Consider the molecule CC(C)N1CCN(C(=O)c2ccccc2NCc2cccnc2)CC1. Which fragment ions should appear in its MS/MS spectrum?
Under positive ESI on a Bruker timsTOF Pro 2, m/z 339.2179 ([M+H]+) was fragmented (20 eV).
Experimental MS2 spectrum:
129.139 (18) = C7H17N2+; 155.118 (5) = C8H15N2O+; 211.087 (98) = C13H11N2O+; 339.219 (100) = C20H27N4O+
